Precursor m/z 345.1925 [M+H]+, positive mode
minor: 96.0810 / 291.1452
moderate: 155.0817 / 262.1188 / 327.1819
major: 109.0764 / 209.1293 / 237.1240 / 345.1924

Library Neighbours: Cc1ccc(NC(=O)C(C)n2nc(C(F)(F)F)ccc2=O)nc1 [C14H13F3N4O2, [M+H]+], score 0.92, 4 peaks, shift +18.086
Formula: C18H24N4O3
Fragments: 327.1819 C18H23N4O2+, 262.1188 C13H16N3O3+, 237.1240 C12H17N2O3+, 209.1293 C11H17N2O2+, 155.0817 C7H11N2O2+, 109.0764 C6H9N2+, 96.0810 C6H10N+
Smiles: Cc1ccnc(NC(=O)CN(C)C(=O)C2CC(=O)N(CC3CC3)C2)c1
Name: 2-{1-[1-(cyclopropylmethyl)-5-oxopyrrolidin-3-yl]-N-methylformamido}-N-(4-methylpyridin-2-yl)acetamide
Instrument: Bruker timsTOF Pro 2
Collision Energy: 20 eV
Ccs: 178.9
